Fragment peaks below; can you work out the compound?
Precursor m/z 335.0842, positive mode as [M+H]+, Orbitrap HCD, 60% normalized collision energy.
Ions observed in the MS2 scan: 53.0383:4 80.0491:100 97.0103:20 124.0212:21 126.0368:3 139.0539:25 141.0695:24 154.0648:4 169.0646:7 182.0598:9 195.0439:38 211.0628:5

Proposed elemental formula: C19H14N2O2S
Compound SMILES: Cc1ccsc1C=NNC(=O)c1cc2c(ccc3ccccc32)o1
